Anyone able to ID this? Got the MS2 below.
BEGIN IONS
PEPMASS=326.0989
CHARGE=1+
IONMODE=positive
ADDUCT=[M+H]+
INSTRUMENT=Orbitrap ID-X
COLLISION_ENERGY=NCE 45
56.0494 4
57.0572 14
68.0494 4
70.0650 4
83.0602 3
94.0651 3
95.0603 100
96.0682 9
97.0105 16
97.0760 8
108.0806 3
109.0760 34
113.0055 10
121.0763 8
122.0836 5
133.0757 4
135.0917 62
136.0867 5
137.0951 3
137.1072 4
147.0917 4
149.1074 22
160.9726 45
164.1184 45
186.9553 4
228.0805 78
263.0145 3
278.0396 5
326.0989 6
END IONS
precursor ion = C14H20N3O2S2+
formula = C14H19N3O2S2
rdbe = 7
smiles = Cc1ccc(S(=O)(=O)N2CCCC(c3ccn(C)n3)C2)s1
